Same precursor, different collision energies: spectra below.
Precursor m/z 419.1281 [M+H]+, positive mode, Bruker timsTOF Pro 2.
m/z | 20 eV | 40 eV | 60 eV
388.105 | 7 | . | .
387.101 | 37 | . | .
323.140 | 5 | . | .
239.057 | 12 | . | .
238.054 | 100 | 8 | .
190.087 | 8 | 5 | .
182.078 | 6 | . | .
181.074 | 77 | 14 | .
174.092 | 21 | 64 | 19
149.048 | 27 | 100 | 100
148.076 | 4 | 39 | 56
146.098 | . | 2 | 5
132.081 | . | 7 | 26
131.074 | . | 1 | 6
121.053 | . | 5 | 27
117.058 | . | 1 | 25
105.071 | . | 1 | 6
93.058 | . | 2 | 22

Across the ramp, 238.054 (C11H12NO3S+) is the base peak at the low end and 149.048 (C8H7NO2+) at the high end.
FRAGMENTS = 387.101 C19H19N2O5S+, 238.054 C11H12NO3S+, 174.092 C11H12NO+, 149.048 C8H7NO2+, 148.076 C9H10NO+, 132.081 C9H10N+, 121.053 C7H7NO+, 117.058 C8H7N+
FORMULA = C20H22N2O6S
SMILES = COC(=O)c1ccc(C)c(NS(=O)(=O)c2ccc3c(c2)CC(C)N3C(C)=O)c1O
